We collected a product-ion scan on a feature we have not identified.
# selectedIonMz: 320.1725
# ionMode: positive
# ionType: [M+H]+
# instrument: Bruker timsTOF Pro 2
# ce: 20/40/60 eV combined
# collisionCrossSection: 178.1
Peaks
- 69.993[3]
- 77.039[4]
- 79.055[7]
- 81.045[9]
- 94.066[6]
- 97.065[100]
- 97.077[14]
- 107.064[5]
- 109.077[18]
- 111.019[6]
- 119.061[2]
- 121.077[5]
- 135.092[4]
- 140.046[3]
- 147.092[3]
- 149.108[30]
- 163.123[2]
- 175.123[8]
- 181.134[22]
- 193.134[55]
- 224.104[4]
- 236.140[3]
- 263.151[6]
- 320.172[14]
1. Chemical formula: C15H21N5O3
2. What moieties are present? amide, pyrazole
3. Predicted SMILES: CCn1cc(C2OCCCC2CNC(=O)c2nonc2C)cn1
